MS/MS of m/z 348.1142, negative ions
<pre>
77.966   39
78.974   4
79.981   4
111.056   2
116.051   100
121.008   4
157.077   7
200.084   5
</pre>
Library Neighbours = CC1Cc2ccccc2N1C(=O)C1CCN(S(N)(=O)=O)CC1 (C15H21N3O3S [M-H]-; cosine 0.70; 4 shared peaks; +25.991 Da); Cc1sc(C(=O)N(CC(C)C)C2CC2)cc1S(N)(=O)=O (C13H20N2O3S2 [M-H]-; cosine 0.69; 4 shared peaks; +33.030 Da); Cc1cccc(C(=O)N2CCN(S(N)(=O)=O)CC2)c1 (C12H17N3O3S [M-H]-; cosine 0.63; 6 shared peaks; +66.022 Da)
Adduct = [M-H]-
Neutral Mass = 349.1209
Candidate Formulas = C15H19N5O3S (+1.8 ppm), C12H26ClFNO5P (-1.8 ppm), C15H19F4N3S (-6.0 ppm), C11H21ClN7O2P (+9.1 ppm); 80 CHNOPSFCl formulas within 10 ppm
Formula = C15H19N5O3S
Precursor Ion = C15H18N5O3S-
Fragments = 200.084 C11H10N3O-, 157.077 C10H9N2-, 121.008 C2H5N2O2S-, 79.981 H2NO2S-, 77.966 NO2S-
Groups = amide, sulfonamide, benzene ring, piperazine, pyrazole
Smiles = Cc1cc(C(=O)N2CCN(S(N)(=O)=O)CC2)nn1-c1ccccc1
Instrument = Bruker timsTOF Pro 2
Collision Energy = 40 eV
Ccs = 185.8
